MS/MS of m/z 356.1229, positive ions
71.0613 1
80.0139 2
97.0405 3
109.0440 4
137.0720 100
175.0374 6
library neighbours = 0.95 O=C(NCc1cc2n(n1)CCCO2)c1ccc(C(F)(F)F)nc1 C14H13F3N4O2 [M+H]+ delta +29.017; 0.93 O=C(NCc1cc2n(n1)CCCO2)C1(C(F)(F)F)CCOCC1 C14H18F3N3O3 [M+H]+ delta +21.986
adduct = [M+H]+
neutral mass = 355.1144
candidate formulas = C16H16F3N3O3 (+3.5 ppm), C12H23FN3O4PS (+7.1 ppm), C16H22NO6P (-8.0 ppm); 85 CHNOPSFCl formulas within 10 ppm
formula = C16H16F3N3O3
fragments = 175.0374 C8H6F3O+
name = N-({5H,6H,7H-pyrazolo[3,2-b][1,3]oxazin-2-yl}methyl)-2-[3-(trifluoromethoxy)phenyl]acetamide
smiles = O=C(Cc1cccc(OC(F)(F)F)c1)NCc1cc2n(n1)CCCO2
instrument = Bruker timsTOF Pro 2
collision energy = 60 eV
ccs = 175.4
